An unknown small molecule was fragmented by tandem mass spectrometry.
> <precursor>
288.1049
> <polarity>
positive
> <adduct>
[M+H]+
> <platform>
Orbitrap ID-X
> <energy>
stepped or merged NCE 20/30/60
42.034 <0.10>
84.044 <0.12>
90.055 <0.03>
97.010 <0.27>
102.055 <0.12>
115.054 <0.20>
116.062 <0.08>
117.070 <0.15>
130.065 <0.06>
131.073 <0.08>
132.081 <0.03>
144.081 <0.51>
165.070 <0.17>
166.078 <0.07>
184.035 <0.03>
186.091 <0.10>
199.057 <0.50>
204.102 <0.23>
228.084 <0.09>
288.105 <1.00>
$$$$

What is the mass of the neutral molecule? 287.0980. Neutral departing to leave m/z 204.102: C4H4S. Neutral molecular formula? C16H17NO2S. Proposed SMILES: O=C(O)CCN1CCc2ccccc2C1c1cccs1.
